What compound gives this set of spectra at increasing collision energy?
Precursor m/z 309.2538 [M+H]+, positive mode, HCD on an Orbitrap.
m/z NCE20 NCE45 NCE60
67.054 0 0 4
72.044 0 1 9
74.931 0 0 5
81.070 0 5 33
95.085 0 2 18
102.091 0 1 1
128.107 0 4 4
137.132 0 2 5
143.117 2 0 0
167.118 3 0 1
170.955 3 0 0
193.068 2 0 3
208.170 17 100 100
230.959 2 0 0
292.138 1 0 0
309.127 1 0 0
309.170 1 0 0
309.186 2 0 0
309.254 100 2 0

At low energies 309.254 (C18H33N2O2+) dominates the spectrum; 208.170 (C13H22NO+) does so at high energies.
Question: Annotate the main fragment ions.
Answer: 208.170 C13H22NO+, 95.085 C7H11+, 81.070 C6H9+
Question: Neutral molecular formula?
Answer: C18H32N2O2
Question: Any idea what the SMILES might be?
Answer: C1CN(CCNC(=O)C2CCCC3CCCCC32)CCC1O
Question: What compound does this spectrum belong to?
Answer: N-[2-(4-hydroxypiperidin-1-yl)ethyl]-decahydronaphthalene-1-carboxamide
